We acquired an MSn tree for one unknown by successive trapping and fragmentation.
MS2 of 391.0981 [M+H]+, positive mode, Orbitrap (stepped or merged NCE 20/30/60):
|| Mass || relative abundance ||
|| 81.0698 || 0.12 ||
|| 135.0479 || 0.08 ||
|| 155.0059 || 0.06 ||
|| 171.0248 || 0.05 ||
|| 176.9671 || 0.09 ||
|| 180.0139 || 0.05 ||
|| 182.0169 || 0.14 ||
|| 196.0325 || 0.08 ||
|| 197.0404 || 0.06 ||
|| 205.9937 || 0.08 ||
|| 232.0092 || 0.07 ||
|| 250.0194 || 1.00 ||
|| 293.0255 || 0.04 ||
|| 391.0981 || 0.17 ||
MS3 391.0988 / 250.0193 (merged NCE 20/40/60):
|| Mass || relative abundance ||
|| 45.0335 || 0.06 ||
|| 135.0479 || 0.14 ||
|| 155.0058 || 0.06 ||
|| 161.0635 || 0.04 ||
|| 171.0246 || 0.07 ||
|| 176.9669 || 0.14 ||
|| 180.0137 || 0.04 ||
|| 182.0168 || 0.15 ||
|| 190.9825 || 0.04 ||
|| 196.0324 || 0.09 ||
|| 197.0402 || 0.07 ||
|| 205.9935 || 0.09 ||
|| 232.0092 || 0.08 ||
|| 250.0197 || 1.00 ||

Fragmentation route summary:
C17H22Cl2FN2O3+, minus C7H11NO2 gives C10H11Cl2FNO+
{"formula": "C17H21Cl2FN2O3", "smiles": "O=C(NC1CCC(O)CC1)N1CCOC(c2cc(F)c(Cl)cc2Cl)C1"}
